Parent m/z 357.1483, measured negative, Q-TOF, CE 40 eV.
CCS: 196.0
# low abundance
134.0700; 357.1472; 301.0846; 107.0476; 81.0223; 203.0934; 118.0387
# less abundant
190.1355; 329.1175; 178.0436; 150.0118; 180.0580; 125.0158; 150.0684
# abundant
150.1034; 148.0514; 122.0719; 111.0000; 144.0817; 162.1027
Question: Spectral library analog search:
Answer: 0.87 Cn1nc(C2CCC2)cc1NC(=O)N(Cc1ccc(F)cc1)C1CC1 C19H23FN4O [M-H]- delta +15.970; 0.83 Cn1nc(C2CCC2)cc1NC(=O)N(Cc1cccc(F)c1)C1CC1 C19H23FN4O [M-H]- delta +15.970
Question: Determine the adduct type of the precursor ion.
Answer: [M-H]-
Question: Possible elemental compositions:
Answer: C19H23ClN4O (-1.3 ppm), C19H25F3OS (-6.3 ppm), C19H22N2O5 (+7.6 ppm); 72 CHNOPSFCl formulas within 10 ppm
Question: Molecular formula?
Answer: C19H23ClN4O
Question: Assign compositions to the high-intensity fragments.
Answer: 150.1034 C8H12N3-; 148.0514 C7H6N3O-; 144.0817 C10H10N-; 122.0719 C6H8N3-; 111.0000 C6H4Cl-
Question: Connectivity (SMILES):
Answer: Cn1nc(C2CCC2)cc1NC(=O)N(Cc1ccc(Cl)cc1)C1CC1
